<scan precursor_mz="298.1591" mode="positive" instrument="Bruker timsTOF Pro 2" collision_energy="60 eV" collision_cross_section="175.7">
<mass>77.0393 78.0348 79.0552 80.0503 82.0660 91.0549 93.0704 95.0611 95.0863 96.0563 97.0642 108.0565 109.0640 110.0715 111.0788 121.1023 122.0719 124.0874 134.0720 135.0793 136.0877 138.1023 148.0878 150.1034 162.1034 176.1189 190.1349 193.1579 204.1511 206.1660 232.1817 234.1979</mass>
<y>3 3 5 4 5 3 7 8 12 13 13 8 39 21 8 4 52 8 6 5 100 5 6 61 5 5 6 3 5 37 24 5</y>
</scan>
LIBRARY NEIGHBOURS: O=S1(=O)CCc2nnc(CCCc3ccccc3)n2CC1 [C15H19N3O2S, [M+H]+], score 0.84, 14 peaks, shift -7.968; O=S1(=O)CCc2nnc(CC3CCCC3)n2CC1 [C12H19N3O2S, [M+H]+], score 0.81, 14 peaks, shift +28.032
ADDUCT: [M+H]+
FORMULA: C14H23N3O2S
PRECURSOR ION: C14H24N3O2S+
FRAGMENTS: 232.1817 C14H22N3+, 206.1660 C12H20N3+, 150.1034 C8H12N3+, 136.0877 C7H10N3+, 122.0719 C6H8N3+
RDBE: 5
SMILES: O=S1(=O)CCc2nnc(CCC3CCCCC3)n2CC1
